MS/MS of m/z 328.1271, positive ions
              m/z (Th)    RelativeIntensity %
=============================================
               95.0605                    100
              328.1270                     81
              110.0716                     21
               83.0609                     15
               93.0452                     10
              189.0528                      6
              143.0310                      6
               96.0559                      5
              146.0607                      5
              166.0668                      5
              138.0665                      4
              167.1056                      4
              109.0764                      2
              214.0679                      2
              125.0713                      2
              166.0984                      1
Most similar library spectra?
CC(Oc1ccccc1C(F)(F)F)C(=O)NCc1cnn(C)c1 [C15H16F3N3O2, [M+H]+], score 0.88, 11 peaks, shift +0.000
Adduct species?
[M+H]+
Monoisotopic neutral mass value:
327.1195
Formulas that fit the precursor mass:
C10H22N3O7P (+0.9 ppm), C15H16F3N3O2 (+1.1 ppm), C18H15F2N3O (+4.6 ppm), C9H18F5N3O4 (-5.9 ppm), C10H19F2N5O3S (+6.6 ppm); 53 CHNOPSFCl formulas within 10 ppm
What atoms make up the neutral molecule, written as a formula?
C15H16F3N3O2
Identify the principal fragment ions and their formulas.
189.0528 C9H8F3O+; 138.0665 C6H8N3O+; 110.0716 C5H8N3+; 96.0559 C4H6N3+; 95.0605 C5H7N2+; 93.0452 C5H5N2+; 83.0609 C4H7N2+
What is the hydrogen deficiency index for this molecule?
8
Structure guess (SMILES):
Cc1n[nH]cc1CNC(=O)C(C)Oc1ccccc1C(F)(F)F
Name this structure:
N-[(3-methyl-1H-pyrazol-4-yl)methyl]-2-[2-(trifluoromethyl)phenoxy]propanamide
Which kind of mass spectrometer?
Bruker timsTOF Pro 2
Energy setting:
stepped 20/40/60 eV
Collision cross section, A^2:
175.9
